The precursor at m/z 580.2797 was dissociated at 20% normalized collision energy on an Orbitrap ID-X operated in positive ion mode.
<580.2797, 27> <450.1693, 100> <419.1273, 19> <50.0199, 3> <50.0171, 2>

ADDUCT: [M+H]+
FORMULA: C30H38ClN7O3
PRECURSOR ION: C30H39ClN7O3+
SMILES: CNC(=O)c1ccccc1Nc1nc(Nc2ccc3c(c2OC)CCCC(N2CCN(CCO)CC2)C3)ncc1Cl
